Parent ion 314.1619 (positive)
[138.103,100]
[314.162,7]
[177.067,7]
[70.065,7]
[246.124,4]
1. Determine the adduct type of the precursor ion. [M+H]+
2. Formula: C16H19N5O2
3. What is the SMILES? COc1ccc(-c2nnc(CNC(C)Cn3cccn3)o2)cc1
4. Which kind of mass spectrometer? Bruker timsTOF Pro 2
5. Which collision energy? 20 eV
6. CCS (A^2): 176.3
